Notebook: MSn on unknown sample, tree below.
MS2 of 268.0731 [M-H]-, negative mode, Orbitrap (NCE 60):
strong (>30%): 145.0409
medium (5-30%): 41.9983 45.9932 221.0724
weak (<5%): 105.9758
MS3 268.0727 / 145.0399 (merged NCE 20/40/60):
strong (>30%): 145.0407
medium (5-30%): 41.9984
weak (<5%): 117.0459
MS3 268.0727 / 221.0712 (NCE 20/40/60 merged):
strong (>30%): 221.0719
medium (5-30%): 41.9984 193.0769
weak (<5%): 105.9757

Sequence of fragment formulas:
C14H10N3O3-, minus C6H5NO2 gives C8H5N2O-
C14H10N3O3-, minus HNO2 gives C14H9N2O-
- Empirical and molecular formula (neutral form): C14H11N3O3
- Translate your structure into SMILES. O=C1NC(c2ccc([N+](=O)[O-])cc2)Nc2ccccc21
